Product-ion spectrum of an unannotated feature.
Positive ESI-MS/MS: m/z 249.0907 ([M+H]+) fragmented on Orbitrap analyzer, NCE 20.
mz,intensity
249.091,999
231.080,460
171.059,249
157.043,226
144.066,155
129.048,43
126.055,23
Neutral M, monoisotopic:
248.0831
What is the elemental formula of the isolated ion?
C9H17N2O4S+
Peak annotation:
231.080 C9H15N2O3S+; 171.059 C7H11N2OS+; 157.043 C6H9N2OS+; 144.066 C6H10NO3+; 129.048 C5H9N2S+
Give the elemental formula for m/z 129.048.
C5H9N2S+
Neutral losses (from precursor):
H2O (water) to 231.080
From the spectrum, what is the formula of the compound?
C9H16N2O4S
Equivalents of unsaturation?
3
Which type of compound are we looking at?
Organooxygen compounds / Carbohydrates and carbohydrate conjugates
Which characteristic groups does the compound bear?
alcohol; thioether
Structure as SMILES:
CCNC1=NC2C(OC(CO)C(O)C2O)S1
What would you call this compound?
2-(Ethylamino)-5-(hydroxymethyl)-5,6,7,7a-tetrahydro-3aH-pyrano[3,2-d][1,3]thiazole-6,7-diol
